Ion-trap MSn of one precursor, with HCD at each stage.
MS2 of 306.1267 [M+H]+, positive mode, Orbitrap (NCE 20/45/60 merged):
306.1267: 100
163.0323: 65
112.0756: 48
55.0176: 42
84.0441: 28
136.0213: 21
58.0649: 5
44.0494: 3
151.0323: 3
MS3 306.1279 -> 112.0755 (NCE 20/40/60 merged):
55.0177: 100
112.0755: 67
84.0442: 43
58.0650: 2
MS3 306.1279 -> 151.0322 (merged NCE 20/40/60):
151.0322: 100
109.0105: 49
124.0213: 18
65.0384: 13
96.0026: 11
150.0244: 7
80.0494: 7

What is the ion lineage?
C15H20N3O2S+ -(C9H10N2OS)-> C6H10NO+
C15H20N3O2S+ -(C8H13NO2)-> C7H7N2S+
Formula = C15H19N3O2S
Smiles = COCCCNC(=O)C1CN(c2nc3ccccc3s2)C1
